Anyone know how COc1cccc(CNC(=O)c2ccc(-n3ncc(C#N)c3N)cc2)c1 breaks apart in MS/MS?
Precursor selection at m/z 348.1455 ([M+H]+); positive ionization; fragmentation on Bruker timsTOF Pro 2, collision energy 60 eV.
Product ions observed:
91.055	100	C7H7+
121.065	97	C8H9O+
77.039	25	C6H5+
156.056	21	C9H6N3+
78.047	21	C6H6+
106.042	15
129.046	9
183.067	7	C10H7N4+
Ion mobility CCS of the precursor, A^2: 194.3
